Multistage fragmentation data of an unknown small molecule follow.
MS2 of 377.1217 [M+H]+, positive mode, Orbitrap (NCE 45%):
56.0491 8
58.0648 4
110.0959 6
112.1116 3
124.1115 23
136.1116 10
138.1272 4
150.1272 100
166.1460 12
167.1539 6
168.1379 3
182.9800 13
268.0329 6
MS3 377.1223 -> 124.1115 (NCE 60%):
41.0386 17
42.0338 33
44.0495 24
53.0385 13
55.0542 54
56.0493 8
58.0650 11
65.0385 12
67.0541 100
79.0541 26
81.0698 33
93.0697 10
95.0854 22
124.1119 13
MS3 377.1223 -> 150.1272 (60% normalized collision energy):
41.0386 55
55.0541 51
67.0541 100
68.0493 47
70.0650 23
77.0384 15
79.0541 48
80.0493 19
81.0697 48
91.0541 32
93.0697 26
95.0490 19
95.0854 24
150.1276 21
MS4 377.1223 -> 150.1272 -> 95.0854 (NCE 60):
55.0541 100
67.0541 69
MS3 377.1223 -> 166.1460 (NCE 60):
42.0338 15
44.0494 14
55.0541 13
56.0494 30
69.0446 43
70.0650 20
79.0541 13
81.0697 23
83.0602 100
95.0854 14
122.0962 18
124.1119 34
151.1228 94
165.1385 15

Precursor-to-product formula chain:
C19H26BrN2O+ -(C11H12BrNO)-> C8H14N+
C19H26BrN2O+ -(C9H10BrNO)-> C10H16N+ -(C3H5N)-> C7H11+
C19H26BrN2O+ -(C9H8BrO)-> C10H18N2+
{"formula": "C19H25BrN2O", "smiles": "O=C(CCc1ccccc1Br)N1CC(N2CC3CCCC3C2)C1"}
